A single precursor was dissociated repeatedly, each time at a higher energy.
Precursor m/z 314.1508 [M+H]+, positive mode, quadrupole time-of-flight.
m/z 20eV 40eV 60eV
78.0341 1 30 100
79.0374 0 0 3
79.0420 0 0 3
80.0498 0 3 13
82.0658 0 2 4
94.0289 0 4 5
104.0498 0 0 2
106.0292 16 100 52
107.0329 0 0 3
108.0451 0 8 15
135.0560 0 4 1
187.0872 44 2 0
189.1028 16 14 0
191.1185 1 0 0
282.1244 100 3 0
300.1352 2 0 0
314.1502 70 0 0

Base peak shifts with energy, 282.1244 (C16H16N3O2+) first, then 78.0341 (C5H4N+) at the top of the ramp.
FORMULA: C17H19N3O3
SMILES: COC(=O)c1cccn1C1CCN(C(=O)c2cccnc2)CC1
